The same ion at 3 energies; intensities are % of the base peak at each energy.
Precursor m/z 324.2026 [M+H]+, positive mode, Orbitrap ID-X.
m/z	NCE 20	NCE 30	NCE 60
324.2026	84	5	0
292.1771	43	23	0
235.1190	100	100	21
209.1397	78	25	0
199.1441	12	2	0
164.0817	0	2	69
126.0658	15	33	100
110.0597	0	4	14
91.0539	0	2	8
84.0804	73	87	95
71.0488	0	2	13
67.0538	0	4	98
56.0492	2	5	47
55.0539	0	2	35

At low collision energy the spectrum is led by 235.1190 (C11H15N4O2+); at high energy, 126.0658 (C5H8N3O+) takes over.
1. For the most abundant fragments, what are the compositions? 292.1771 C14H22N5O2+, 235.1190 C11H15N4O2+, 209.1397 C10H17N4O+, 199.1441 C10H19N2O2+, 164.0817 C8H10N3O+, 126.0658 C5H8N3O+, 110.0597 C6H8NO+, 84.0804 C5H10N+
2. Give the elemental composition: C15H25N5O3
3. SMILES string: COCCCNC(=O)N1CCC(Nc2nccnc2OC)CC1
4. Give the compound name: N-(3-METHOXYPROPYL)-4-[(3-METHOXYPYRAZIN-2-YL)AMINO]PIPERIDINE-1-CARBOXAMIDE
